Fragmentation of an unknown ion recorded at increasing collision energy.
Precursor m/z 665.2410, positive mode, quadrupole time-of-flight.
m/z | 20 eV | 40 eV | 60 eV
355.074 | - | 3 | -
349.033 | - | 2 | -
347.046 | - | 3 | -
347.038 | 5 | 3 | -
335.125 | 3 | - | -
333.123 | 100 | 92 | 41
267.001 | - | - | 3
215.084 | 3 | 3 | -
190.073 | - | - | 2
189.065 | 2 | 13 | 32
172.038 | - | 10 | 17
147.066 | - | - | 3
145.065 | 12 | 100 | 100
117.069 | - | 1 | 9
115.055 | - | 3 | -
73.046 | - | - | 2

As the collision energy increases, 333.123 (C20H17N2O3+) gives way to 145.065 (C10H9O+) as the dominant ion.
Question: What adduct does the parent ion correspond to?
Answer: [2M+H]+
Question: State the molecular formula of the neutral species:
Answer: C20H16N2O3
Question: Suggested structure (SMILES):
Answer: CC(NC(=O)c1c[nH]c(=O)c2ccccc12)c1cc2ccccc2o1
Question: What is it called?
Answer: N-[1-(1-benzofuran-2-yl)ethyl]-1-oxo-1,2-dihydroisoquinoline-4-carboxamide
